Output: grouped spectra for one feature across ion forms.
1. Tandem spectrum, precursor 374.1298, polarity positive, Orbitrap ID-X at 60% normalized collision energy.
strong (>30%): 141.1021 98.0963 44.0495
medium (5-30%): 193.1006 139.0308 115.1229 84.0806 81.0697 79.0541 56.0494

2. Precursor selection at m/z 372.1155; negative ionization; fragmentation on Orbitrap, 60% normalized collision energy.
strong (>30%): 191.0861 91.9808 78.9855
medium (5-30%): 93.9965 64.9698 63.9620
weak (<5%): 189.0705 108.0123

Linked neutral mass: 373.1225 from 374.1298 as [M+H]+; 373.1228 from 372.1155 as [M-H]-
formula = C16H24ClN3O3S
fragments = from the [M+H]+ precursor, 193.1006 C7H17N2O2S+; 141.1021 C7H13N2O+; 98.0963 C6H12N+; 81.0697 C6H9+; 44.0495 C2H6N+
smiles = CS(=O)(=O)NCC1CCCCN1C(=O)NCCc1ccc(Cl)cc1
